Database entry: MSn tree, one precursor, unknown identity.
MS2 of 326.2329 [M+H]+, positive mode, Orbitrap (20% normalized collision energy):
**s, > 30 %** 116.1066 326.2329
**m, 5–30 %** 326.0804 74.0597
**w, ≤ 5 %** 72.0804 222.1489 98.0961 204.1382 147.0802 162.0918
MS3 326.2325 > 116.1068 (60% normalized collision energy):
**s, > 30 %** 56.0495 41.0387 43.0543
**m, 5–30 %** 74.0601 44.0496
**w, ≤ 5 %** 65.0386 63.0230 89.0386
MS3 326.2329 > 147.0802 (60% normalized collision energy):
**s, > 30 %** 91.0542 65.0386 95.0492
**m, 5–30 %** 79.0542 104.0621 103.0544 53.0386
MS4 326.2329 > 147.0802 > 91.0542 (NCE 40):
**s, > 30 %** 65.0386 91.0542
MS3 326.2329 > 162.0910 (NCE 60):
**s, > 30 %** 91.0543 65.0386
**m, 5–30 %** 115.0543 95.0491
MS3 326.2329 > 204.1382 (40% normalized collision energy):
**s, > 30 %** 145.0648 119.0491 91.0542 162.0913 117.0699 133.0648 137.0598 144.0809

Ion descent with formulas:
C18H32NO4+ -(C12H18O3)-> C6H14NO+
C18H32NO4+ -(C8H21NO3)-> C10H11O+ -(C3H4O)-> C7H7+
C18H32NO4+ -(C8H20O3)-> C10H12NO+
C18H32NO4+ -(C5H14O3)-> C13H18NO+
Formula: C18H31NO4
Name: Bisoprolol
Smiles: CC(C)NCC(O)COc1ccc(COCCOC(C)C)cc1
